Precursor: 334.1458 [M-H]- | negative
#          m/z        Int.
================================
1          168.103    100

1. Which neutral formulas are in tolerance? C18H22FNO4 (-0.6 ppm), C9H24F2N5O4P (-1.0 ppm), C11H22FN7O2S (-2.7 ppm), C13H22F5NO3 (+3.3 ppm), C16H19F2N5O (-8.0 ppm); 42 CHNOPSFCl formulas within 10 ppm
2. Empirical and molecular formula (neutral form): C18H22FNO4
3. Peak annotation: 168.103 C9H14NO2-
4. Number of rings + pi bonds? 8
5. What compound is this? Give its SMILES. OC(=O)C(CNC(=O)C1CC1C1CCOCC1)c1ccc(F)cc1
6. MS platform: Bruker timsTOF Pro 2
7. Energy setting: 20/40/60 eV combined
8. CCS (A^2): 193.9
